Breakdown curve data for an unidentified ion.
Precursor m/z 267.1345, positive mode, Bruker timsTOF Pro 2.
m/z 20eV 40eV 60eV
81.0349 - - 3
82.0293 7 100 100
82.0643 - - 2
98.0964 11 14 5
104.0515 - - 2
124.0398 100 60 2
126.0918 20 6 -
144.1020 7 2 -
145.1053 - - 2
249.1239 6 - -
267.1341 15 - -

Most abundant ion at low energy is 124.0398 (C6H6NO2+); at high energy it is 82.0293 (C4H4NO+).
adduct: [M+H]+
fragments: 126.0918 C7H12NO+; 124.0398 C6H6NO2+; 98.0964 C6H12N+; 82.0293 C4H4NO+
formula: C13H18N2O4
smiles: Cc1noc(C)c1C(=O)N1CC(C(=O)O)CCC1C
